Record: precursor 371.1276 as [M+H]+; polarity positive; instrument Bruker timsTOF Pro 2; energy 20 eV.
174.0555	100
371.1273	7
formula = C19H19ClN4O2
groups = amide; lactam; benzene ring; pyridine; piperazine; aryl chloride
smiles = O=C1CCc2cc(C(=O)N3CCN(c4ccc(Cl)cn4)CC3)ccc2N1
